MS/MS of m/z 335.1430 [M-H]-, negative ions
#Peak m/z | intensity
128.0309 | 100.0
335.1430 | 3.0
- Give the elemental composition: C15H18F2N6O
- Rings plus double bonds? 9
- Identify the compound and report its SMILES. CN(C)c1ncc(NC(=O)Nc2cc(F)cc(F)c2)c(N(C)C)n1
- Instrument: Orbitrap ID-X
- Which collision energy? NCE 15
